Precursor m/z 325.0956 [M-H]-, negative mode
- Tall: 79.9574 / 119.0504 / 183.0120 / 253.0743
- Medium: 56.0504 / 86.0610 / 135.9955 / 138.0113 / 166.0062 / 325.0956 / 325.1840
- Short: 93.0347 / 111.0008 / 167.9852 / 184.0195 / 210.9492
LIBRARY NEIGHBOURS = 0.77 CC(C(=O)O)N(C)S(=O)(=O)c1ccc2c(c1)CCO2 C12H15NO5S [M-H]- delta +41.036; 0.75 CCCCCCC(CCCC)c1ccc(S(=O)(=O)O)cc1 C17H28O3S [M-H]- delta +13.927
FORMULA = C15H19ClN2O4
FRAGMENTS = 253.0743 C12H14ClN2O2-; 166.0062 C8H5ClNO-; 86.0610 C4H8NO-
SMILES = O=C(O)CCN(Cc1ccc(Cl)cc1)C(=O)N1CCOCC1
INSTRUMENT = Orbitrap ID-X, MSn scans merged into one pseudo-MS2
COLLISION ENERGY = merged NCE 20/30/40/60
